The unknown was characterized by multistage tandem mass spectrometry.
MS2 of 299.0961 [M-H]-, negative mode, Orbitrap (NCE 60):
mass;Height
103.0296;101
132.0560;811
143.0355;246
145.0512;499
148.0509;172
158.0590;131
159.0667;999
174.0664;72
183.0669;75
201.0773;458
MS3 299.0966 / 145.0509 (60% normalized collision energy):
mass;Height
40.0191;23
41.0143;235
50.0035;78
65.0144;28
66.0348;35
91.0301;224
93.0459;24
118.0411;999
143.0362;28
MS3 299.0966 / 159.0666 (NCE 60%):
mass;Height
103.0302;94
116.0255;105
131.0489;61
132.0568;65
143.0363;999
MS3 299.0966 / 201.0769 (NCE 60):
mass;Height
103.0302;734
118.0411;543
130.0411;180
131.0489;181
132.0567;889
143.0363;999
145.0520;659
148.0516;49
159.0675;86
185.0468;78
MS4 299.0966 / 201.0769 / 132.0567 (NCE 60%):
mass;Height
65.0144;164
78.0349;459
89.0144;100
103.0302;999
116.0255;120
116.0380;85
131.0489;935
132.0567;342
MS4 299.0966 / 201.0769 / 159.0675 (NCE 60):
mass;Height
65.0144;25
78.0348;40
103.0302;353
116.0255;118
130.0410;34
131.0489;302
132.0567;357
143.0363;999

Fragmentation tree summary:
C15H15N4OS-, minus C8H10OS gives C7H5N4-
C15H15N4OS-, minus C7H8OS gives C8H7N4-
C15H15N4OS-, minus C5H6S gives C10H9N4O-, minus C3H3NO gives C7H6N3-
C15H15N4OS-, minus C5H6S gives C10H9N4O-, minus C2H2O gives C8H7N4-
Chemical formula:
C15H16N4OS
SMILES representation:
CC(O)(CNc1ncnc2cnccc12)Cc1ccsc1
